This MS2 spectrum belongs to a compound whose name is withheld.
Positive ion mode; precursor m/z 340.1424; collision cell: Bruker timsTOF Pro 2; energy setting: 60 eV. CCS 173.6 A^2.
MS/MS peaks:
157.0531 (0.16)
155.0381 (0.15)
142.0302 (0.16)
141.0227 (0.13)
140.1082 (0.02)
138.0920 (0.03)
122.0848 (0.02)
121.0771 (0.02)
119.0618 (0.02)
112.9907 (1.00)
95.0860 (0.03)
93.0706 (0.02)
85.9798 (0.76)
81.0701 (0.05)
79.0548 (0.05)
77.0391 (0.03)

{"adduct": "[M+H]+", "precursor_ion": "C16H23ClN3O3+", "formula": "C16H22ClN3O3", "rdbe": "7", "smiles": "CC(C)c1ncc(Cl)c(C(=O)N2CCCCC2CCC(=O)O)n1"}
